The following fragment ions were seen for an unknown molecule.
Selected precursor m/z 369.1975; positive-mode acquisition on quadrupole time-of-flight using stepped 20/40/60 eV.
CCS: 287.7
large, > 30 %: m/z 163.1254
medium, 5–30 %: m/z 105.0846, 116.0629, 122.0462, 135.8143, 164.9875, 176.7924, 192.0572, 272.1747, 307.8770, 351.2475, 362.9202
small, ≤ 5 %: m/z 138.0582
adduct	[M+H]+
formula	C22H25FN2O2
groups	amide; benzene ring; piperidine; aryl fluoride
smiles	Cc1ccc(C(=O)N2CCC(NC(=O)C(C)c3ccccc3F)CC2)cc1
name	2-(2-fluorophenyl)-N-[1-(4-methylbenzoyl)piperidin-4-yl]propanamide
